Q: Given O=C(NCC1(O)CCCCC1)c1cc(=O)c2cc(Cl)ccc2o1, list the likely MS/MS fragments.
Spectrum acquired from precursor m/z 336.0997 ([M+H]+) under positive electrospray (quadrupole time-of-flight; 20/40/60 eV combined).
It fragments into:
[
336.0998 = 999 = C17H19ClNO4+
181.0057 = 453 = C9H6ClO2+
224.0118 = 444 = C10H7ClNO3+
318.0895 = 318 = C17H17ClNO3+
95.0859 = 151 = C7H11+
125.0159 = 132 = C7H6Cl+
154.9906 = 126
236.0114 = 121 = C11H7ClNO3+
197.0006 = 117
111.0001 = 76
290.0946 = 64 = C16H17ClNO2+
123.0001 = 64
208.0164 = 54 = C10H7ClNO2+
263.0840 = 47
193.0060 = 37
273.0679 = 35
]
CCS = 281.7
